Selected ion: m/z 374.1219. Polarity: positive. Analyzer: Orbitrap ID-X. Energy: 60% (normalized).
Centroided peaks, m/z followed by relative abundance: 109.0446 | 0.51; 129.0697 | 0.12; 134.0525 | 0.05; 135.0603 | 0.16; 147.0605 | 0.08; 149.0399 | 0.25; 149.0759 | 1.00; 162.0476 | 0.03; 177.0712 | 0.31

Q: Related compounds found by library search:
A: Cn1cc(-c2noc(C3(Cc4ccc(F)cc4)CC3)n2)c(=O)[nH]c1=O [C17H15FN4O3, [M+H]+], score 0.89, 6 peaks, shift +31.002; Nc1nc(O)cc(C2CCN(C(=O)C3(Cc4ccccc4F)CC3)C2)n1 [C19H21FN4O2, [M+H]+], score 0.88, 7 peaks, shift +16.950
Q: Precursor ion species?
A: [M+H]+
Q: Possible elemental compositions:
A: C20H20FNO3S (-0.5 ppm), C18H14F3N5O (-1.1 ppm), C19H19NO7 (-4.1 ppm); 52 CHNOPSFCl formulas within 5 ppm
Q: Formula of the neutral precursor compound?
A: C20H20FNO3S
Q: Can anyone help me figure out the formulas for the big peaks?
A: 177.0712 C11H10FO+, 149.0759 C10H10F+, 149.0399 C9H6FO+, 147.0605 C10H8F+, 135.0603 C9H8F+, 134.0525 C9H7F+, 129.0697 C10H9+, 109.0446 C7H6F+
Q: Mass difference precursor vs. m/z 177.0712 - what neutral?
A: C9H11NO2S
Q: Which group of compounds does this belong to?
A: Organoheterocyclic compounds / Thienopyridines
Q: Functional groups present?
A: ester; ketone; tertiary amine; benzene ring; thiophene; aryl fluoride
Q: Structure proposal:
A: CC(=O)Oc1cc2c(s1)CCN(C(C(=O)C1CC1)c1ccccc1F)C2
Q: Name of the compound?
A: Prasugrel
